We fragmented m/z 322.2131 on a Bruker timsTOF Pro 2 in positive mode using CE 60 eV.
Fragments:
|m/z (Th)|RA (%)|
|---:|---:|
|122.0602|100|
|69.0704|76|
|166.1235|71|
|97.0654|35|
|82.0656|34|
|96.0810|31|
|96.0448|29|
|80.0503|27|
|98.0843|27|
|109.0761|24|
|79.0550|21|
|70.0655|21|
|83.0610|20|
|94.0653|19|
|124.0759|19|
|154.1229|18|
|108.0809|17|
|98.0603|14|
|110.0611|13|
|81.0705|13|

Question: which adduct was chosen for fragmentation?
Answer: [M+H]+
Question: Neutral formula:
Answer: C17H27N3O3
Question: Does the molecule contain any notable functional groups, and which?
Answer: amide; tertiary amine
Question: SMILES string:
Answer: Cc1cc(CN2CCCN(C(=O)C3(C(C)C)COC3)CC2)no1
Question: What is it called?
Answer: 1-[(5-methyl-1,2-oxazol-3-yl)methyl]-4-[3-(propan-2-yl)oxetane-3-carbonyl]-1,4-diazepane
